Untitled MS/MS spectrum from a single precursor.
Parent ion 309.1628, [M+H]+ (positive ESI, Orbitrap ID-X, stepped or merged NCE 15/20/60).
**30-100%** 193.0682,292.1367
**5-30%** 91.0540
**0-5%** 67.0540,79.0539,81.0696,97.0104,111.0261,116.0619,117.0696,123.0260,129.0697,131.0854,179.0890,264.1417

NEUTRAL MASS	308.1558
PRECURSOR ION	C16H25N2O2S+
FRAGMENTS	292.1367 C16H22NO2S+; 264.1417 C15H22NOS+; 193.0682 C11H13OS+; 123.0260 C7H7S+; 81.0696 C6H9+
NEUTRAL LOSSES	H3N (ammonia) to 292.1367; CH3NO (formamide (or NH3 + CO)) to 264.1417
FORMULA	C16H24N2O2S
RDBE	6
GROUPS	amide, thiophene
SMILES	CC(C)N(CC(N)=O)C(=O)c1csc(C2CCCCC2)c1
